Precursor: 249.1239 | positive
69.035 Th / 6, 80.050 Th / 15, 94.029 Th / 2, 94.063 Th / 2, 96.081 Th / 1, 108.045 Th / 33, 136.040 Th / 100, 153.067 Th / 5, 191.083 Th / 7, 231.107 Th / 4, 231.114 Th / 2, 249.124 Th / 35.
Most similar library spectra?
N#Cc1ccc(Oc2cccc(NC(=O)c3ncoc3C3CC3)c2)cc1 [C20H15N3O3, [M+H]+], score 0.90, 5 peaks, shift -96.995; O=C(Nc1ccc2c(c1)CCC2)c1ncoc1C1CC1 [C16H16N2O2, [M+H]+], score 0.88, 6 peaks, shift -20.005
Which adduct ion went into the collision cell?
[M+H-H2O]+
Q: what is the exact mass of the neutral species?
266.1267
What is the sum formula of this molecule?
C13H18N2O4
Any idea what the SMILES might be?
C1C(O)CC(C)(CO)N1C(=O)c1ncoc1C1CC1
Which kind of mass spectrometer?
Bruker timsTOF Pro 2
Collision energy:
stepped 20/40/60 eV
Collision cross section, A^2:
153.9
